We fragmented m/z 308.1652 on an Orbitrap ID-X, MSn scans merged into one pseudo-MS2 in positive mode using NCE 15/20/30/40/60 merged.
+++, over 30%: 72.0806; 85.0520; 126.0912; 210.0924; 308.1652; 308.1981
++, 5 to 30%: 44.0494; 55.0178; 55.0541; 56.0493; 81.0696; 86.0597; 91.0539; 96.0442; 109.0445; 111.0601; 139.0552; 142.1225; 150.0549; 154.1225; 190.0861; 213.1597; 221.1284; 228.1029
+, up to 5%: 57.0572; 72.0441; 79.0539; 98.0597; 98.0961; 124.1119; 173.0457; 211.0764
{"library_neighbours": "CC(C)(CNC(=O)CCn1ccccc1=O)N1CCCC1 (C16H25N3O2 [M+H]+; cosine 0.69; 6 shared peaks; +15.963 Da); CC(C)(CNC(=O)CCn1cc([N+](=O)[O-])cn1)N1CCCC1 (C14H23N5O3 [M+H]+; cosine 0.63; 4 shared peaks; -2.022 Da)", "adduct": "[M+H]+", "candidate_formulas": "C13H21N7S (0.0 ppm), C12H23ClFN5O (+1.3 ppm), C17H22FNO3 (-1.5 ppm), C11H23FN5O2P (+1.9 ppm), C12H25N3O4S (+4.4 ppm); 12 CHNOPSFCl formulas within 5 ppm", "formula": "C17H22FNO3", "diagnostic_ions": "109.0445 = fluorobenzyl", "smiles": "Cc1ccc(F)c(OCC(=O)N2CCOC3CCCCC32)c1"}
